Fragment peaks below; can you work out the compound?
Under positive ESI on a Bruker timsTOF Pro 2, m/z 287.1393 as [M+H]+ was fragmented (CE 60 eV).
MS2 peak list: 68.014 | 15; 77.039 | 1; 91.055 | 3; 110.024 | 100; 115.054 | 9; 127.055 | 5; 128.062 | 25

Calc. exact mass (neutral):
286.1317
What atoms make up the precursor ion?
C16H19N2O3+
Fragment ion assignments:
128.062 C10H8+, 127.055 C10H7+, 115.054 C9H7+, 110.024 C5H4NO2+, 91.055 C7H7+, 68.014 C3H2NO+
What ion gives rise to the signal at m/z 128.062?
C10H8+
What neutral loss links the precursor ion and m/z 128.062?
C6H11N2O3
Which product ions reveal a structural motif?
91.055 = benzyl/tropylium
Neutral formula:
C16H18N2O3
Rings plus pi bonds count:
9
Notes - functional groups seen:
amide, benzene ring
Structure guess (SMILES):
Cc1ocnc1C(=O)NCC1CCOC1c1ccccc1
